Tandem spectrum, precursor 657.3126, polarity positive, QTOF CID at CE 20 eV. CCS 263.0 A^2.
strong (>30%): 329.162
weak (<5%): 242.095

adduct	[2M+H]+
formula	C17H20N4O3
fragments	329.162 C17H21N4O3+
